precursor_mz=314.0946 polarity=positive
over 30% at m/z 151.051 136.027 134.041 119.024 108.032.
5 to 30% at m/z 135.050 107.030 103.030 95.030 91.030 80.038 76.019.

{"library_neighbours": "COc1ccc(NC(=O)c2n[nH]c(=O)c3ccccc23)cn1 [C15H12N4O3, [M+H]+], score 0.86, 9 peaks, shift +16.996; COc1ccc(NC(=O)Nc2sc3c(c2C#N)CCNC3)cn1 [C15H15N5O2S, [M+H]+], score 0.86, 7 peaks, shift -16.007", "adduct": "[M+H]+", "candidate_formulas": "C10H18Cl2FN5O (+0.3 ppm), C11H16ClN7S (-1.0 ppm), C10H17ClF5NO2 (+1.7 ppm), C16H12FN3O3 (+3.4 ppm), C7H15F4N3O6 (-7.6 ppm); 55 CHNOPSFCl formulas within 10 ppm", "formula": "C16H12FN3O3", "fragments": "136.027 C6H4N2O2+, 119.024 C6H3N2O+, 108.032 C5H4N2O+", "smiles": "COc1ccc(NC(=O)c2cc(-c3cccc(F)c3)no2)cn1", "instrument": "Bruker timsTOF Pro 2", "collision_energy": "60 eV", "ccs": "178.9"}
